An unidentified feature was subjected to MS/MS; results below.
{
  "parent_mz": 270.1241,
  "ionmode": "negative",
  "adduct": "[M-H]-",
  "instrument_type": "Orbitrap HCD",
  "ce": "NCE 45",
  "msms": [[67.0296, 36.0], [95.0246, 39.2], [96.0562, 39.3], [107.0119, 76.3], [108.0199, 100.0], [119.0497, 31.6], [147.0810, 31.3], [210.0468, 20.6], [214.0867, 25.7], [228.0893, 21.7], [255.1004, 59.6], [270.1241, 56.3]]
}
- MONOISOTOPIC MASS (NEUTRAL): 271.1321
- Deduce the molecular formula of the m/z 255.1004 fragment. C14H13N3O2-
- NEUTRAL_LOSSES: CH3 (a methyl radical) to 255.1004
- Molecular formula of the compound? C15H17N3O2
- IHD? 9
- Structure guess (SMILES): Cn1cc(NC(=O)c2cccc(C3CCOC3)c2)cn1
